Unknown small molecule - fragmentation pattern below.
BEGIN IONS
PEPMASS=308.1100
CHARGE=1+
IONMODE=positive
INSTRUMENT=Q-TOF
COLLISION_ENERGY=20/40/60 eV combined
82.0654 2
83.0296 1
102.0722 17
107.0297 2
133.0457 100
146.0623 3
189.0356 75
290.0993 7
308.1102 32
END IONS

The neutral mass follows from [M+H]+ as 308.1100 - 1.0073 = 307.1027 Da.
Mass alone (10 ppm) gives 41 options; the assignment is C16H15F2NO3, error +2.4 ppm, RDBE 9.
Annotated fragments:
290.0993 C16H14F2NO2+, loss of water (H2O)
146.0623 C6H9FNO2+, loss of C10H7FO
102.0722 C5H9FN+, loss of C11H7FO3
Substructures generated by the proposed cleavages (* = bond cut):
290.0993 *CC1CC(F)CN1C(=O)c1ccc(-c2ccccc2F)o1
146.0623 *C(=O)N1CC(F)CC1CO
102.0722 *CC1CC(F)CN1*
Structure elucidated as O=C(c1ccc(-c2ccccc2F)o1)N1CC(F)CC1CO; its formula is C16H15F2NO3.
